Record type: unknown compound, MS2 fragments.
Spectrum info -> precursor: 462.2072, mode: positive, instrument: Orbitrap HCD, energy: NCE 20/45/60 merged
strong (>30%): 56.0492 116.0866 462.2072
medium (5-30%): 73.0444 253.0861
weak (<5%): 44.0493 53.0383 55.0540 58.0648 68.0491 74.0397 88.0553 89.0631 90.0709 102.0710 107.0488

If [M+H]+ is correct, the neutral compound is 462.2072 - 1.0073 = 461.1999 Da.
Of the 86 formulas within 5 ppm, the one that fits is C28H28FNO4 (-0.7 ppm, RDBE 15).
Formulas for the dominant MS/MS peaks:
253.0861 C16H13O3+, loss of C12H16FNO
116.0866 C6H11FN+, loss of C22H18O4
102.0710 C5H9FN+, loss of C23H20O4
89.0631 C4H8FN+, loss of C24H21O4
73.0444 C4H6F+, loss of C24H23NO4
56.0492 C3H6N+, loss of C25H23FO4
53.0383 C4H5+, loss of C24H24FNO4
Substructure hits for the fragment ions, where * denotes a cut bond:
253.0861 *C1Oc2ccc(O)cc2C(C)=C1c1cccc(O)c1
116.0866 *CCN1CC(CF)C1
102.0710 *CN1CC(CF)C1
89.0631 *N1CC(CF)C1
Match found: C28H28FNO4 / c1cc(C2Oc3ccc(O)cc3C(C)=C2c2cccc(O)c2)ccc1OCCN1CC(CF)C1
